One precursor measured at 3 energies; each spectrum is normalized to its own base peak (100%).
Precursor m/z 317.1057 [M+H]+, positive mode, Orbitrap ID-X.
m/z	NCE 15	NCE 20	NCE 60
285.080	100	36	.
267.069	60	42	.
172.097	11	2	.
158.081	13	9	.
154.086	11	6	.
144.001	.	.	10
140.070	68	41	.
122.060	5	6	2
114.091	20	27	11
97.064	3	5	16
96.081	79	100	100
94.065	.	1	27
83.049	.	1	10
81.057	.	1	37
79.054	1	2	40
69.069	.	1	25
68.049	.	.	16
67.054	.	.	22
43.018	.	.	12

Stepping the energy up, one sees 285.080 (C13H15ClFN2O2+) lose its lead to 96.081 (C6H10N+).
Which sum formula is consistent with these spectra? C14H18ClFN2O3. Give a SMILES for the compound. c1ccc(F)c(Cl)c1NC(=O)N1CCC(CO)(OC)CC1.
